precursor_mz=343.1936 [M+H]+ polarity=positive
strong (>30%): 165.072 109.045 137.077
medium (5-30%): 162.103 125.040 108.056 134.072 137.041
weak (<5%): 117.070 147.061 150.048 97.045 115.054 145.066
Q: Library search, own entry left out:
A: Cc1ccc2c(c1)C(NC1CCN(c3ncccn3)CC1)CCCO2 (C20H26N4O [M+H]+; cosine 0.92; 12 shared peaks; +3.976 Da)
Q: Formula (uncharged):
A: C19H23FN4O
Q: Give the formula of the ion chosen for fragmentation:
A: C19H24FN4O+
Q: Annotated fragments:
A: 165.072 C10H10FO+, 137.077 C9H10F+, 134.072 C7H8N3+, 125.040 C7H6FO+, 109.045 C7H6F+
Q: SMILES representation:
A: Fc1ccc2c(c1)C(NC1CCN(c3ncccn3)CC1)CCCO2
Q: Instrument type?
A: Bruker timsTOF Pro 2
Q: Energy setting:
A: 40 eV
Q: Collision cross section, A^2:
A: 179.1
